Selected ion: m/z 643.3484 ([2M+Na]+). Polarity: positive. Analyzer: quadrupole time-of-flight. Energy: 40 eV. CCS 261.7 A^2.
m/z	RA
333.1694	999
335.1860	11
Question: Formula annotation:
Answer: C18H22N4O
Question: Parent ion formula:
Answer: C36H44N8NaO2+
Question: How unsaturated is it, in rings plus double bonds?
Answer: 10
